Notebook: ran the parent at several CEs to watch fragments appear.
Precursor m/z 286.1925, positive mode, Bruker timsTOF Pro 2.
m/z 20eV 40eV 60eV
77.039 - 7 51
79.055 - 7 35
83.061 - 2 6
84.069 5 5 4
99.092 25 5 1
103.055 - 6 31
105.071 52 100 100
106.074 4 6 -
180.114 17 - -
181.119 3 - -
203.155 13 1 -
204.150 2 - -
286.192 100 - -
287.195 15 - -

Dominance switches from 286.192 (C17H24N3O+) to 105.071 (C8H9+) across the collision energy range.
ADDUCT	[M+H]+
FORMULA	C17H23N3O
NAME	1-[(5-methyl-1,2-oxazol-3-yl)methyl]-4-[(2-methylphenyl)methyl]piperazine
SMILES	Cc1cc(CN2CCN(Cc3ccccc3C)CC2)no1
